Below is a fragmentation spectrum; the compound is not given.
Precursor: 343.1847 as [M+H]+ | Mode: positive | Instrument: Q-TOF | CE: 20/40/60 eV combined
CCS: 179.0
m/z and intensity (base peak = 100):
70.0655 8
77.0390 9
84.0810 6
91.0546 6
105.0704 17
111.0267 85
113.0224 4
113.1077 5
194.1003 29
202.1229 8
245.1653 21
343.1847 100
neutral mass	342.1766
precursor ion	C20H27N2OS+
fragments	245.1653 C15H21N2O+; 202.1229 C13H16NO+; 194.1003 C11H16NS+; 111.0267 C6H7S+; 105.0704 C8H9+; 84.0810 C5H10N+; 77.0390 C6H5+; 70.0655 C4H8N+
diagnostic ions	91.0546 = benzyl/tropylium, 84.0810 = tetrahydropyridinium (piperidine type), 77.0390 = phenyl
formula	C20H26N2OS
rdbe	9
groups	amide; tertiary amine; benzene ring; piperidine; thiophene
smiles	c1ccc(CCC(=O)NC2CCN(CCc3cccs3)CC2)cc1
name	3-phenyl-N-{1-[2-(thiophen-2-yl)ethyl]piperidin-4-yl}propanamide
